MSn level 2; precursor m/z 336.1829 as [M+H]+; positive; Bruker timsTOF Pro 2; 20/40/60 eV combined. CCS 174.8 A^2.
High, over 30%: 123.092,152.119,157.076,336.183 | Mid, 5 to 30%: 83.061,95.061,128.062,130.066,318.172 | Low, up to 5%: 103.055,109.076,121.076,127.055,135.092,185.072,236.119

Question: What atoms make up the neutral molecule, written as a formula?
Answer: C19H21N5O
Question: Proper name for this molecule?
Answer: 1-[3-(1-methyl-1H-imidazol-2-yl)pyrrolidin-1-yl]-2-[4-(1H-pyrazol-1-yl)phenyl]ethan-1-one
Question: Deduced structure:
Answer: Cn1ccnc1C1CCN(C(=O)Cc2ccc(-n3cccn3)cc2)C1
